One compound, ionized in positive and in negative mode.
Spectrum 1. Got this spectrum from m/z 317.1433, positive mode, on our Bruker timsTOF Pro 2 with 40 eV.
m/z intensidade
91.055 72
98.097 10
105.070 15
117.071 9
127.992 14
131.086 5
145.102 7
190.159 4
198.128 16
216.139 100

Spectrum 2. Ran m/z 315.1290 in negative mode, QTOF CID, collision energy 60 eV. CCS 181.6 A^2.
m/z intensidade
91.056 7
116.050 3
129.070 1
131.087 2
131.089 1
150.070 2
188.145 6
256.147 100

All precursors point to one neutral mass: 316.1360 from 317.1433 as [M+H]+; 316.1363 from 315.1290 as [M-H]-.
Which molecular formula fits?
C16H20N4OS
Fragment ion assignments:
from the [M+H]+ precursor, 216.139 C14H18NO+; 198.128 C14H16N+; 127.992 C3H2N3OS+; 105.070 C8H9+; 91.055 C7H7+
Structure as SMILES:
c1ccc(C2CN(C(=O)Nc3nncs3)CCC2(C)C)cc1
Structure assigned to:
4,4-dimethyl-3-phenyl-N-(1,3,4-thiadiazol-2-yl)piperidine-1-carboxamide
